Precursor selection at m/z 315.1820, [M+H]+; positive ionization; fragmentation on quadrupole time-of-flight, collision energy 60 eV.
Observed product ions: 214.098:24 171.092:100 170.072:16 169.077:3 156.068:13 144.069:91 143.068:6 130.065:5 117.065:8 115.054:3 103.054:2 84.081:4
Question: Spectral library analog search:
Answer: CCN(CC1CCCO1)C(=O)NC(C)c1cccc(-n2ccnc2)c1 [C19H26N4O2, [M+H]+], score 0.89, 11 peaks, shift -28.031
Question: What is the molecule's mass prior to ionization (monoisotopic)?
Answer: 314.1743
Question: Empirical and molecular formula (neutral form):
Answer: C17H22N4O2
Question: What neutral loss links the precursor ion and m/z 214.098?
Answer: C5H11NO
Question: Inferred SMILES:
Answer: CC(NC(=O)N1CCCC1CO)c1cccc(-n2ccnc2)c1
